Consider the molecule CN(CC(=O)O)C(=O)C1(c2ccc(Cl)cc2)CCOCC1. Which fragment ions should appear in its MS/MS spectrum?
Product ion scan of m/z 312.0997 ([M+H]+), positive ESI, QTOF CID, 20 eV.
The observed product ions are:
    90.0552 (2) <C3H8NO2+>
    125.0161 (5) <C7H6Cl+>
    151.0312 (3) <C9H8Cl+>
    165.0472 (4) <C10H10Cl+>
    167.0271 (2) <C9H8ClO+>
    177.0470 (3) <C11H10Cl+>
    195.0581 (100) <C11H12ClO+>
